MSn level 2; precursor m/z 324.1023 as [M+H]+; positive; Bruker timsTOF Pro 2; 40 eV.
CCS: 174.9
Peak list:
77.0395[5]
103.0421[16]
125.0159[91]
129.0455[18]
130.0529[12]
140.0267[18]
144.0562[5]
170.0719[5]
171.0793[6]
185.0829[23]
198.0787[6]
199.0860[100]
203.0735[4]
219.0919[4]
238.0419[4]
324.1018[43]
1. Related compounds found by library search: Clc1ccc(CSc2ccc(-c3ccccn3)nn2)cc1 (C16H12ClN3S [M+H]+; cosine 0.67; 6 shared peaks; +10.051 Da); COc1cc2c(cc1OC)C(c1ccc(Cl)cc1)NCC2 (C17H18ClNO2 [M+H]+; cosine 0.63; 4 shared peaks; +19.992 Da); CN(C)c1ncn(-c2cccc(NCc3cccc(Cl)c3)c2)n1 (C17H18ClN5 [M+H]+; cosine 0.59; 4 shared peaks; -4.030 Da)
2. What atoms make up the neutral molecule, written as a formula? C17H14ClN5
3. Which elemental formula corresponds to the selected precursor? C17H15ClN5+
4. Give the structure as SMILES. Cc1nnc2c3ccccc3c(NCc3ccccc3Cl)nn12
